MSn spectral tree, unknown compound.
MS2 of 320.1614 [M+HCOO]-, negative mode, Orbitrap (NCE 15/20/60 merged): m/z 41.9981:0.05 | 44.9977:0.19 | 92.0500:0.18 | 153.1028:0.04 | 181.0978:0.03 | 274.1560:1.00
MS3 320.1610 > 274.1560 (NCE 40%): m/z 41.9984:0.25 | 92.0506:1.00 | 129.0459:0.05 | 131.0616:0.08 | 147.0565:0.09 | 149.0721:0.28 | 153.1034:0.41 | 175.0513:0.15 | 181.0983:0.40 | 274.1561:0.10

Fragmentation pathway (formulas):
C16H22N3O4- -(CH2O2)-> C15H20N3O2-
{"formula": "C15H21N3O2", "smiles": "Cc1ncccc1C(=O)NCC(=O)NC1CCCCC1"}
